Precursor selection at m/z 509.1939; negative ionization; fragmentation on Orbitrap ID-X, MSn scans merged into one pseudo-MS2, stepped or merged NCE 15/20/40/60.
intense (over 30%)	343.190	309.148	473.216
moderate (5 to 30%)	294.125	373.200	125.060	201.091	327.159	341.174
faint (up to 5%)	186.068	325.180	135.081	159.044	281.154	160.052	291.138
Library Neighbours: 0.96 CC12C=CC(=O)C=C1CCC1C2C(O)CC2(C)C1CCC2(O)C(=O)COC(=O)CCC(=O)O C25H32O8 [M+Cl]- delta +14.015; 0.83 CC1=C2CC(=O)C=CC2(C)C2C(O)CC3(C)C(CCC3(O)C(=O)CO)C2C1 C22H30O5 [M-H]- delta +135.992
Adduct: [M+Cl]-
Formula: C26H34O8
Class: Lipids and lipid-like molecules > Steroids and steroid derivatives > Pregnane steroids
Smiles: CC1CC2C(C(O)CC3(C)C2CCC3(O)C(=O)COC(=O)CCC(=O)O)C2(C)C=CC(=O)C=C12
Name: Methylprednisolone hemisuccinate
